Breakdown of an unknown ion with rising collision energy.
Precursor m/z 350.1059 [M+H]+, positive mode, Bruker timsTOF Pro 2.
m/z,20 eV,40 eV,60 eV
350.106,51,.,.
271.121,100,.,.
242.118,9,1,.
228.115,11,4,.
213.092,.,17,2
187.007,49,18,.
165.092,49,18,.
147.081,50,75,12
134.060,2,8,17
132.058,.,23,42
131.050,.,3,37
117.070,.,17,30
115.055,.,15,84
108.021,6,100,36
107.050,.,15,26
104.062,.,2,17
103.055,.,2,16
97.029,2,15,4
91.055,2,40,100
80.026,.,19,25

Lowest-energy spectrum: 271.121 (C16H17NO3+) on top. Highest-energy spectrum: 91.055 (C7H7+) on top.
Which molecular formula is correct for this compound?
C17H19NO5S
Which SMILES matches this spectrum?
COc1ccc(C2(NC(=O)c3ccc(CS(C)(=O)=O)o3)CC2)cc1
